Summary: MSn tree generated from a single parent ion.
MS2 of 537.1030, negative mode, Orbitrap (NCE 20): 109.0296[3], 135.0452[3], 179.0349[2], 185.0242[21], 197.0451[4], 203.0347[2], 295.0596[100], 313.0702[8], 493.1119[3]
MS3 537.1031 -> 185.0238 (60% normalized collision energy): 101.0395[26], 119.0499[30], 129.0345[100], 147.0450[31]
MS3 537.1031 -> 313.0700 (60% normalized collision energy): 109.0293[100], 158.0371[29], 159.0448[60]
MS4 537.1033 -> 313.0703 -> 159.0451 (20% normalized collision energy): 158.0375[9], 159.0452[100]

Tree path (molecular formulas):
C27H21O12- -(C16H16O9)-> C11H5O3-
C27H21O12- -(C10H8O6)-> C17H13O6- -(C7H6O4)-> C10H7O2-
Question: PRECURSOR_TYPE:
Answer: [M-H]-
Question: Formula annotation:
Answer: C27H22O12
Question: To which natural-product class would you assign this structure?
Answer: Shikimates and Phenylpropanoids; Lignans
Question: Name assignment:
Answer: Lithospermic acid
Question: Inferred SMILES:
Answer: c1(C=CC(=O)OC(Cc2ccc(O)c(O)c2)C(=O)O)ccc(O)c2c1C(C(=O)O)C(c1ccc(O)c(O)c1)O2
Question: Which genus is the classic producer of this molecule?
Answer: Salvia
